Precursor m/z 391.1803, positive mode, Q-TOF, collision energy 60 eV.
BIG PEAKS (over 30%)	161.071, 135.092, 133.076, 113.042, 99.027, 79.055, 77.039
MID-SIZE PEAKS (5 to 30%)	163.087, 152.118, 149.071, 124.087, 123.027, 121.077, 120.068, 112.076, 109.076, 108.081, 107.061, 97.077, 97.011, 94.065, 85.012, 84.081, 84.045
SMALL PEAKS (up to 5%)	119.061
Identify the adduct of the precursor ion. [M+H]+. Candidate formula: C19H26N4O3S. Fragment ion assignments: 161.071 C9H9N2O+, 135.092 C8H11N2+, 133.076 C8H9N2+, 113.042 C6H9S+, 99.027 C5H7S+. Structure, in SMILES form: CCN1C(=O)CC(C(=O)NC(CO)c2sccc2C)C1c1cnn(C)c1C.
